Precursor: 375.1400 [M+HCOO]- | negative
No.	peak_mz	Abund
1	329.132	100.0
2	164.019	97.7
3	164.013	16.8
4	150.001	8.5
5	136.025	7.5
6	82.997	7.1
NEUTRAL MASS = 330.1402
FORMULA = C18H22N2O2S
FRAGMENTS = 329.132 C18H21N2O2S-, 164.019 C8H6NOS-, 150.001 C7H4NOS-
GROUPS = amide, pyridine, thiophene
SMILES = CC(NC(=O)Cn1ccc(=O)c2sccc21)C1CC2CCC1C2
INSTRUMENT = Bruker timsTOF Pro 2
COLLISION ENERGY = 20/40/60 eV combined
CCS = 190.8
